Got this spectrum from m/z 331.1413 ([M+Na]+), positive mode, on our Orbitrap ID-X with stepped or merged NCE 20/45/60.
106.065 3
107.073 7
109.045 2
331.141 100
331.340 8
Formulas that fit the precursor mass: C19H20N2O2 (-1.3 ppm), C10H22FN6O2P (-1.7 ppm), C14H20F4N2O (+2.9 ppm), C12H17FN8O (+3.7 ppm), C13H26Cl2N4 (-4.5 ppm); 13 CHNOPSFCl formulas within 5 ppm. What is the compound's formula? C19H20N2O2. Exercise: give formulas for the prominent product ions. 107.073 C7H9N+. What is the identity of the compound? N-[3-(2-oxopyrrolidin-1-yl)phenyl]-3-phenylpropanamide. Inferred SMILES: O=C(CCc1ccccc1)Nc1cccc(N2CCCC2=O)c1.
